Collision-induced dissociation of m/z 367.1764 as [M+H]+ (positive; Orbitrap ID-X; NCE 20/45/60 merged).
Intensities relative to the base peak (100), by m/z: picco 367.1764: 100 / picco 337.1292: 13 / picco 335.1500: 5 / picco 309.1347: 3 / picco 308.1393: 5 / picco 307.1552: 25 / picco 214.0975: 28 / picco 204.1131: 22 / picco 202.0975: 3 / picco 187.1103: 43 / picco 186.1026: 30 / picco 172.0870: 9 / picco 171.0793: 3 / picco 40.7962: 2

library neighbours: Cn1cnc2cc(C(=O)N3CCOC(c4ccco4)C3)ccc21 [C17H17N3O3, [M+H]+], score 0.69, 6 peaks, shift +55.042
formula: C20H22N4O3
precursor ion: C20H23N4O3+
smiles: COc1ccc(OC)c(NC(=O)c2c3c(nc4c2c(C)nn4C)CCC3)c1
